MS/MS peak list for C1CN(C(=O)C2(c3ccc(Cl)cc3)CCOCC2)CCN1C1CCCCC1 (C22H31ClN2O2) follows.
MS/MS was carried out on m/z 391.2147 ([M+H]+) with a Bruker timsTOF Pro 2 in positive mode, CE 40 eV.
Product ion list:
strong (>30%): 125.0156 165.0471 195.0578
medium (5-30%): 137.0156 139.0314 142.0782 151.0315 167.0265 169.1705 177.0471
